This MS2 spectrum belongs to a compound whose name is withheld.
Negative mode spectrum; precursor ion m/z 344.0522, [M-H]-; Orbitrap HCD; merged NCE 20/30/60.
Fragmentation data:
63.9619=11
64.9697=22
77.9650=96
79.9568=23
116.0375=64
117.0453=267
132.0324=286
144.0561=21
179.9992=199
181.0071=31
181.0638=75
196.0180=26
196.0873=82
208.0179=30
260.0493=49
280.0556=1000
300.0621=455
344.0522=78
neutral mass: 345.0595
precursor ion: C13H12F2N3O4S-
fragments: 300.0621 C12H12F2N3O2S-; 280.0556 C12H11FN3O2S-; 117.0453 C7H5N2-
neutral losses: CO2 (carbon dioxide) to 300.0621
formula: C13H13F2N3O4S
rdbe: 8
groups: carboxylic acid; sulfonamide; pyridine; piperidine
smiles: O=C(O)C1CN(S(=O)(=O)c2c[nH]c3ncccc23)CCC1(F)F
